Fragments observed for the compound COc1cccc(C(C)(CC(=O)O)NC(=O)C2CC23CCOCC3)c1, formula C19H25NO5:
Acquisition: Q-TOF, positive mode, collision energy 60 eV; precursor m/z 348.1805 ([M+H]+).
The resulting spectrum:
- above 30% of base peak: 77.039, 91.055
- 5-30%: 79.054, 93.070, 107.050, 115.055, 117.070, 121.065, 131.049, 132.057, 147.080
Collision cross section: 180.0
